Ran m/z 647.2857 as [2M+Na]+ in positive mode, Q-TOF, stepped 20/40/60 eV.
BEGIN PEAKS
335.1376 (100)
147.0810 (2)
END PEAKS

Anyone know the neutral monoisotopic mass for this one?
312.1474
Which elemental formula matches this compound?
C18H20N2O3
Formula, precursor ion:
C36H40N4NaO6+
Major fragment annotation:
335.1376 C18H20N2NaO3+
What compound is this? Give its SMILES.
CC1Cc2cc(CNC(=O)c3noc4c3CCCC4)ccc2O1
